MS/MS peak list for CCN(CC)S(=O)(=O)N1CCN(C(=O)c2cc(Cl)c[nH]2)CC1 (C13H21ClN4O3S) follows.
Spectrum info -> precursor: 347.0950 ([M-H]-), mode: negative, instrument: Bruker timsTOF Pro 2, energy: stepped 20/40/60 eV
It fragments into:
BEGIN PEAKS
63.9628,6;
64.9706,10;
78.9736,23;
79.9813,3;
91.9804,4;
98.9868,2;
99.9957,30;
123.0231,20;
124.9909,6;
139.0068,3;
151.0546,27;
167.0020,73;
169.0177,29;
181.0172,16;
194.0500,10;
196.0274,4;
210.0444,100;
220.1132,30;
274.0058,6;
347.0957,98
END PEAKS
